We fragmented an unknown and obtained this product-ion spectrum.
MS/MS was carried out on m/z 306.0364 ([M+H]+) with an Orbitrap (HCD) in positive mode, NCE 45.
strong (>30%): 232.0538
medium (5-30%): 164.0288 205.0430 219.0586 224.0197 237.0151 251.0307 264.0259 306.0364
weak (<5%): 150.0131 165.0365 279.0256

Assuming [M+H]+, subtracting the adduct gives 306.0364 - 1.0073 = 305.0291 Da for the neutral.
At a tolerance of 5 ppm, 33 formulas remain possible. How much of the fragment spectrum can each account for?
C13H11N3O2S2 -0.5 ppm, 100%
C7H10F3N3O5S -0.7 ppm, 100%
C12H13ClFNO3S +0.8 ppm, 96%
Tie-break: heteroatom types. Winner C13H11N3O2S2 (-0.5 ppm, RDBE 10); runner-up C7H10F3N3O5S needs more element kinds.
Observed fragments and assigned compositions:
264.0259 C11H10N3OS2+, loss of C2H2O
251.0307 C11H11N2OS2+, loss of C2HNO
232.0538 C11H10N3OS+, loss of C2H2OS
219.0586 C11H11N2OS+, loss of C2HNOS
205.0430 C10H9N2OS+, loss of C3H3NOS
Observed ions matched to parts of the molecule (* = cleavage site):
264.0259 *NC(=S)N(*)c1nc(-c2ccc(OC)cc2)cs1
251.0307 *C(=S)N(*)c1nc(-c2ccc(OC)cc2)cs1
205.0430 *N(*)c1nc(-c2ccc(OC)cc2)cs1
We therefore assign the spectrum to COc1ccc(-c2csc(N3C(=O)CNC3=S)n2)cc1, a compound of formula C13H11N3O2S2.
